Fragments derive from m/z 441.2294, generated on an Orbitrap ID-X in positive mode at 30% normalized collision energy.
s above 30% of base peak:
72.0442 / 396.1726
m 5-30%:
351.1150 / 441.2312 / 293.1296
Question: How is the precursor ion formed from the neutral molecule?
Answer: [M+H]+
Question: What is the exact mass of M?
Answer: 440.2212
Question: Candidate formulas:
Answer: C27H28N4O2 (+2.0 ppm), C21H38F2O3S2 (-2.1 ppm), C20H38Cl2N2O4 (+2.9 ppm), C16H36N6O4S2 (-4.1 ppm), C23H34ClFN2O3 (-4.7 ppm); 58 CHNOPSFCl formulas within 5 ppm
Question: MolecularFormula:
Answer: C27H28N4O2
Question: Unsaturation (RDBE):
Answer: 16
Question: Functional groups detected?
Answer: amide, tertiary amine, benzene ring, indole
Question: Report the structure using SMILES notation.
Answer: CN(C)Cc1cccc(N=C(c2ccccc2)c2c(O)[nH]c3cc(C(=O)N(C)C)ccc23)c1
